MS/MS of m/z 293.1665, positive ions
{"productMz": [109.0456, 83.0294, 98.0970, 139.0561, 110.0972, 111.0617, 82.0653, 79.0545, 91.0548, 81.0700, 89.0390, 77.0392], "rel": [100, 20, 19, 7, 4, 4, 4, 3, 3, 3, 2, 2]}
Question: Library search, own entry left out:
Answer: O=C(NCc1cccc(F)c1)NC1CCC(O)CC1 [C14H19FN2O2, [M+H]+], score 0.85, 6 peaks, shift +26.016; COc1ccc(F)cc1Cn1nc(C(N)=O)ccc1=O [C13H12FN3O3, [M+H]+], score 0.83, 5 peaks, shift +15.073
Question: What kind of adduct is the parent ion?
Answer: [M+H]+
Question: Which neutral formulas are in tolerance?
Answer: C16H21FN2O2 (+1.8 ppm), C19H20N2O (+5.7 ppm), C11H21F5N2O (+6.2 ppm), C9H18F2N8O (+7.1 ppm), C13H25FN2O2S (-9.8 ppm); 14 CHNOPSFCl formulas within 10 ppm
Question: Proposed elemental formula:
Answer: C16H21FN2O2
Question: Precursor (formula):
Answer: C16H22FN2O2+
Question: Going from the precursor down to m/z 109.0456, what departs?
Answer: C9H16N2O2
Question: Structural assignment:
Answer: COc1ccc(F)cc1CC(=O)NC1(C2CCNC2)CC1
Question: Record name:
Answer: 2-(5-fluoro-2-methoxyphenyl)-N-[1-(pyrrolidin-3-yl)cyclopropyl]acetamide
Question: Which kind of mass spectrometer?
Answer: Bruker timsTOF Pro 2
Question: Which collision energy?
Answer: 60 eV
Question: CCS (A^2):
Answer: 167.0
